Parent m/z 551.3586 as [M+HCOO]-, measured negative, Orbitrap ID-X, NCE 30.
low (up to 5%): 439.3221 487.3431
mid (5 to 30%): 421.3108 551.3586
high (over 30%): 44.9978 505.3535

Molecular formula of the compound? C30H50O6
Which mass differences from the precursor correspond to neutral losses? CH2O2 (formic acid from the adduct) to 505.3535
Calc. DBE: 6
What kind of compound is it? Prenol lipids
Pathway/superclass/class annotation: Terpenoids; Triterpenoids
Predicted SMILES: CC1(C)CC2C3=CCC4C5(C)CCC(O)C(C)(CO)C5CCC4(C)C3(C)CC(O)C2(CO)C(O)C1O
Producer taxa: Gymnema sylvestre, Camellia sasanqua and others
